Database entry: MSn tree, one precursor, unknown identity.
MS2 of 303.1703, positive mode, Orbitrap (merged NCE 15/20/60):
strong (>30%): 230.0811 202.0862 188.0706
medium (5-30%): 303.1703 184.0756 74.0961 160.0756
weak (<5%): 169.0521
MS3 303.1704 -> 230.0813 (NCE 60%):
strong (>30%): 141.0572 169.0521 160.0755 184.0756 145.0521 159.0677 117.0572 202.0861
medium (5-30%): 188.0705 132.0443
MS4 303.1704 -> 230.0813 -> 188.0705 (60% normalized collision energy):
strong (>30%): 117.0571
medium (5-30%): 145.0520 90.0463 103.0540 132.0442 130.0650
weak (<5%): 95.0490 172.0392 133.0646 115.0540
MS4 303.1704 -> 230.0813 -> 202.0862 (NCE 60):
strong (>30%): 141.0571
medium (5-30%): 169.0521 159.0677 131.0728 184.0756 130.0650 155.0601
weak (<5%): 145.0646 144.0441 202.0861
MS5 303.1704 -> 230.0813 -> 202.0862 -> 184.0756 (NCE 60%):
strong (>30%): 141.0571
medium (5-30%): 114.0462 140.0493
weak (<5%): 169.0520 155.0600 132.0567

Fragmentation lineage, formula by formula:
C17H23N2O3+ -(C4H11N)-> C13H12NO3+ -(C2H2O)-> C11H10NO2+
C17H23N2O3+ -(C4H11N)-> C13H12NO3+ -(CO)-> C12H12NO2+ -(H2O)-> C12H10NO+
{"adduct": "[M+H]+", "formula": "C17H22N2O3", "smiles": "CCCN(C)C(=O)CCc1cc2cc(OC)ccc2[nH]c1=O"}
